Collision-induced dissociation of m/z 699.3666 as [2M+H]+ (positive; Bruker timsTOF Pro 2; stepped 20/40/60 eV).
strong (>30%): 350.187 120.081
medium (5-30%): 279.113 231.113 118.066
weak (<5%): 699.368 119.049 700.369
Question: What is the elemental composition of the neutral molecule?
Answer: C21H23N3O2
Question: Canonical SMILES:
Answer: C1c2ccccc2CN1C(=O)NCc1cccc(C(=O)N2CCCC2)c1
Question: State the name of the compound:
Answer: N-{[3-(pyrrolidine-1-carbonyl)phenyl]methyl}-2,3-dihydro-1H-isoindole-2-carboxamide
